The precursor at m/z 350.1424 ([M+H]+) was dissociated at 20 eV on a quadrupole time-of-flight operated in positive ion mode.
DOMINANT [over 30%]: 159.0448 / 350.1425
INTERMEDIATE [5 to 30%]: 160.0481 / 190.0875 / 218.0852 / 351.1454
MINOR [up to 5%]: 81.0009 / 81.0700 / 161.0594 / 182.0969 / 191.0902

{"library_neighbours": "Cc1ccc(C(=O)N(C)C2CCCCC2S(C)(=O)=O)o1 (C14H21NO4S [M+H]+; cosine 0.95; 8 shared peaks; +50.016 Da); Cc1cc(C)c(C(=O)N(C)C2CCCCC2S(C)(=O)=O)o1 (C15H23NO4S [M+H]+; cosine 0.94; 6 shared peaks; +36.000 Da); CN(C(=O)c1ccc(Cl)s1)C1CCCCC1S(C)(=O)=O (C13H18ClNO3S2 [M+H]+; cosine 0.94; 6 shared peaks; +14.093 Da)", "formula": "C18H23NO4S", "fragments": "218.0852 C9H16NO3S+; 190.0875 C11H12NO2+; 161.0594 C10H9O2+; 159.0448 C10H7O2+", "name": "N-(2-methanesulfonylcyclohexyl)-N,3-dimethyl-1-benzofuran-2-carboxamide", "smiles": "c1(C)c(C(=O)N(C)C2CCCCC2S(C)(=O)=O)oc2ccccc12"}
